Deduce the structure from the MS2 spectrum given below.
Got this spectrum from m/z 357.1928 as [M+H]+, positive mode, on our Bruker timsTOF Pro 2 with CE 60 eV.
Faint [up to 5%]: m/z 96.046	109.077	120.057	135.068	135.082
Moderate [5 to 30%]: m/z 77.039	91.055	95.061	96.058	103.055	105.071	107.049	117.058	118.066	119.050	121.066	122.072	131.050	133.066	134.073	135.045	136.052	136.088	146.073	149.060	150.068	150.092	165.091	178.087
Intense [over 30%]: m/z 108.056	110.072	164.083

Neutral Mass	356.1848
Precursor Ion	C19H25N4O3+
Fragments	178.087 C10H12NO2+, 165.091 C10H13O2+, 164.083 C8H10N3O+, 110.072 C5H8N3+, 108.056 C5H6N3+
Diagnostic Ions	121.066 = methoxybenzyl
Formula	C19H24N4O3
Rdbe	10
Groups	lactam; methoxy; tertiary amine; benzene ring; pyrazole
Smiles	COc1cc2c(cc1OC)CN(C1CCN(c3cnn(C)c3)C1=O)CC2
Name	3-(6,7-dimethoxy-1,2,3,4-tetrahydroisoquinolin-2-yl)-1-(1-methyl-1H-pyrazol-4-yl)pyrrolidin-2-one
